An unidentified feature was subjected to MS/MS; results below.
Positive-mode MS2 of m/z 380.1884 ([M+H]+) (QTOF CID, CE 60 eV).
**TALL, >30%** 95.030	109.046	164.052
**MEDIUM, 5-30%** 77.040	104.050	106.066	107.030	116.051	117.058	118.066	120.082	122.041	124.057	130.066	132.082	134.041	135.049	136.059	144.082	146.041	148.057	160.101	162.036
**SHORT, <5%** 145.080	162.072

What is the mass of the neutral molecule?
379.1808
Annotated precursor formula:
C21H23FN5O+
Exercise: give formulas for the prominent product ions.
109.046 C7H6F+; 95.030 C6H4F+
What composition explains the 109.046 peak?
C7H6F+
Loss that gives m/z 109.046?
C14H17N5O
Which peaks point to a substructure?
109.046 = fluorobenzyl
Formula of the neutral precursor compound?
C21H22FN5O
RDBE:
13
Anyone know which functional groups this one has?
amide, aniline nitrogen, benzene ring, piperazine, aryl fluoride
Candidate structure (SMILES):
c1c(C(=O)N2CCN(c3ccccc3)CC2CC)nnn1-c1ccc(F)cc1
